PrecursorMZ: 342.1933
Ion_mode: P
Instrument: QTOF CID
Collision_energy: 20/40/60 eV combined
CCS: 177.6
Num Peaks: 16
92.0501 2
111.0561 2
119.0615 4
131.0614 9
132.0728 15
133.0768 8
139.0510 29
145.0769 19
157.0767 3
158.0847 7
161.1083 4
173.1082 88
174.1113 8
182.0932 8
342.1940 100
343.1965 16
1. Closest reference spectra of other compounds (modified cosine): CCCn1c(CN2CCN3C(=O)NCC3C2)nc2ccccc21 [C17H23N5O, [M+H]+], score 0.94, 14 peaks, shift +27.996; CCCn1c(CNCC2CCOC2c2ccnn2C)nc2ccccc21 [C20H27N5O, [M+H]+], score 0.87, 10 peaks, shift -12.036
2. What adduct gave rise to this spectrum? [M+H]+
3. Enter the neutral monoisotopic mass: 341.1852
4. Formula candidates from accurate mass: C18H23N5O2 (+2.5 ppm), C10H27N7O4S (+4.4 ppm), C13H24ClN9 (+5.0 ppm), C13H29FN3O4P (-5.7 ppm); 32 CHNOPSFCl formulas within 10 ppm
5. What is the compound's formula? C18H23N5O2
6. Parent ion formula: C18H24N5O2+
7. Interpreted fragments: 173.1082 C11H13N2+, 145.0769 C9H9N2+, 139.0510 C6H7N2O2+
8. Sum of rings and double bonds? 10
9. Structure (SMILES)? CCCn1c(CN2CCN3C(=O)C(=O)NCC3C2)nc2ccccc21
10. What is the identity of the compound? 8-[(1-propyl-1H-1,3-benzodiazol-2-yl)methyl]-octahydro-1H-[1,4]diazino[1,2-a]pyrazine-3,4-dione
